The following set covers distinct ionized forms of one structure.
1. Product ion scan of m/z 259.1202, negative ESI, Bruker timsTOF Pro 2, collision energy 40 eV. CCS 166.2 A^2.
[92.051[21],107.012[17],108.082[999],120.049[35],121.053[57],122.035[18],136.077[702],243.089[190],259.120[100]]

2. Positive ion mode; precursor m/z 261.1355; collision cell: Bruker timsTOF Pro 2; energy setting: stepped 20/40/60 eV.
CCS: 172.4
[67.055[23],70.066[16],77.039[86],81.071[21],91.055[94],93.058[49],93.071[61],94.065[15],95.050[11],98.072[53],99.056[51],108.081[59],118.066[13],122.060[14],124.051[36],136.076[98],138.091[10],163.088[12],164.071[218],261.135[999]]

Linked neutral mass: 260.1275 from 259.1202 as [M-H]-, 260.1282 from 261.1355 as [M+H]+
Formula	C13H16N4O2
Fragments	from the [M+H]+ precursor, 164.071 C9H10NO2+, 136.076 C8H10NO+, 108.081 C7H10N+, 98.072 C4H8N3+, 93.058 C6H7N+
Smiles	CC(C)c1cc(C(=O)Nc2ccnn2C)cc(=O)[nH]1
